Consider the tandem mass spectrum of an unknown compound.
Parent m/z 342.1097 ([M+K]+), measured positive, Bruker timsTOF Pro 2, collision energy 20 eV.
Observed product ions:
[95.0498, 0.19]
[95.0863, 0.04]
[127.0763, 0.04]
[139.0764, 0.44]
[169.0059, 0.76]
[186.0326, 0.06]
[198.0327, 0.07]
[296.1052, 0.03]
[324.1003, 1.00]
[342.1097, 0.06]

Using [M+K]+, the arithmetic 342.1097 - 38.9632 gives 303.1465 Da for M.
24 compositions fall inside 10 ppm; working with C17H21NO4 (-1.7 ppm; RDBE 8).
Annotated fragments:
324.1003 C17H19KNO3+, loss of water (H2O)
198.0327 C10H9KNO+, loss of C7H12O3
186.0326 C9H9KNO+, loss of C8H12O3
169.0059 C9H6KO+, loss of C8H15NO3
139.0764 C8H11O2+, loss of C9H10KNO2
127.0763 C7H11O2+, loss of C10H10KNO2
95.0863 C7H11+, loss of C10H10KNO4
95.0498 C6H7O+, loss of C11H14KNO3
Note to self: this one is O=C1OC(CC(=O)N2CCCOC(C)(C)C2)c2ccccc21, C17H21NO4.
